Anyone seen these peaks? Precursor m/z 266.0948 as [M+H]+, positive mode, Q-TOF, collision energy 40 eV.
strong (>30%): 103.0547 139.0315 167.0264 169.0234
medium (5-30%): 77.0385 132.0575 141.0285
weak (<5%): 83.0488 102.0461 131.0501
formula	C14H16ClNO2
name	N-[(5-chloro-2,3-dihydro-1-benzofuran-7-yl)methyl]cyclobutanecarboxamide
smiles	O=C(NCc1cc(Cl)cc2c1OCC2)C1CCC1
